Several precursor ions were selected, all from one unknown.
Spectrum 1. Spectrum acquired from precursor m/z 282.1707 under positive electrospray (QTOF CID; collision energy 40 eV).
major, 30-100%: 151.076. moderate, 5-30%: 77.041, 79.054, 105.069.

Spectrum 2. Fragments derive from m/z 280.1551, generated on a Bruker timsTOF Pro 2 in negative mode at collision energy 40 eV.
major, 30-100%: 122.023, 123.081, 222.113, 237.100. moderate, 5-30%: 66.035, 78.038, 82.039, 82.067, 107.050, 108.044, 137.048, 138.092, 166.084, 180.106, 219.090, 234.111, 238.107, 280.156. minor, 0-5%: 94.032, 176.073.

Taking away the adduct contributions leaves 281.1634 from 282.1707 as [M+H]+; 281.1624 from 280.1551 as [M-H]-.
1. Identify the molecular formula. C15H23NO4
2. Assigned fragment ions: from the [M+H]+ precursor, 151.076 C9H11O2+, 105.069 C8H9+, 79.054 C6H7+, 77.041 C6H5+
3. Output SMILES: CC(C)c1cc(C(=O)NCC2(O)CCOCC2)c(C)o1
